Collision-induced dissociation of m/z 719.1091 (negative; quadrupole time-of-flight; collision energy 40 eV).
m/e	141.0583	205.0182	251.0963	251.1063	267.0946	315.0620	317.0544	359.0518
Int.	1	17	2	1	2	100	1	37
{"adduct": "[2M-H]-", "formula": "C17H13FN2O4S"}
